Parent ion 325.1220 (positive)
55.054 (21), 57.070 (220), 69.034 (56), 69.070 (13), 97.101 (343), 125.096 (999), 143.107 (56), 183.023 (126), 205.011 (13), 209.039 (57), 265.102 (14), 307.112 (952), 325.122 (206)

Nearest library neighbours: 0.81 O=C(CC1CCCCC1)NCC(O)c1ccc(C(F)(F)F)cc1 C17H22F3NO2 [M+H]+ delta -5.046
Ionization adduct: [M+H]+
Determine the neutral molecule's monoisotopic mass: 324.1144
Candidate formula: C15H20N2O4S
Determine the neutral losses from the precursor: H2O (water) to 307.112
Any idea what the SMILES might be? CC(C)(C)CC(CC(=O)O)NS(=O)(=O)c1ccccc1C#N
Instrument: Orbitrap ID-X
CE: 20% (normalized)
